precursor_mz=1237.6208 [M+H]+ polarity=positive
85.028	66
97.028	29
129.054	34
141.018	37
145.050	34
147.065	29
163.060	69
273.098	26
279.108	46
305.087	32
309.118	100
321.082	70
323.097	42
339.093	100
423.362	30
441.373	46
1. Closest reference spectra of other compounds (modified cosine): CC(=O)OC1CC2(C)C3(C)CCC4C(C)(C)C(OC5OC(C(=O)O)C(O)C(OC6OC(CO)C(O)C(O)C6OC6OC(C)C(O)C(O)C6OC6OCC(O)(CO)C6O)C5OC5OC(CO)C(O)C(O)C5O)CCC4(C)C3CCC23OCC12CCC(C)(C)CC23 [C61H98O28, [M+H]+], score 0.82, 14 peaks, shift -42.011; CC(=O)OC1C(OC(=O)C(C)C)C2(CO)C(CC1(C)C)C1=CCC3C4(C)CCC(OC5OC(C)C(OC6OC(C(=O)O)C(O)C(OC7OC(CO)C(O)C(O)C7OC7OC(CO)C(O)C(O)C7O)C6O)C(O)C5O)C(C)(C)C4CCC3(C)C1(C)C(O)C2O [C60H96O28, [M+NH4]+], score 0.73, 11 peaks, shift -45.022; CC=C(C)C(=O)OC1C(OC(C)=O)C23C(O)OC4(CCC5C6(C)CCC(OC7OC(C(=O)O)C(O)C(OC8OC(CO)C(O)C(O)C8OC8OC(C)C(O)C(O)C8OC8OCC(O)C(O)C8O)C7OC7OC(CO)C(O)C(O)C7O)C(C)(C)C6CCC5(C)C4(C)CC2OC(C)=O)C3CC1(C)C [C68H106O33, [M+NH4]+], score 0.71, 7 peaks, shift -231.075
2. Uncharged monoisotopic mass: 1236.6139
3. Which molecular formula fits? C59H96O27
4. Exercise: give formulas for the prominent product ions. 441.373 C30H49O2+; 321.082 C12H17O10+; 309.118 C12H21O9+; 163.060 C6H11O5+; 85.028 C4H5O2+
5. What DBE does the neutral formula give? 12
6. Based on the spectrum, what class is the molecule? Terpene glycosides
7. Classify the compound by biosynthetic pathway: Terpenoids > Triterpenoids
8. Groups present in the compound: carboxylic acid; alcohol; glycoside
9. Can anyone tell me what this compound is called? Primulic acid 2
10. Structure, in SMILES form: CC1OC(OC2C(OC3C(O)C(C(=O)O)OC(OC4CCC5(C)C(CCC6(C)C5CCC57OCC8(CCC(C)(C)CC85)C(O)CC67C)C4(C)C)C3OC3OC(CO)C(OC4OCC(O)C(O)C4O)C(O)C3O)OC(CO)C(O)C2O)C(O)C(O)C1O
11. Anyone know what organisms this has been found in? Primula veris
12. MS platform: Orbitrap ID-X
13. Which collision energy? stepped or merged NCE 15/20/60
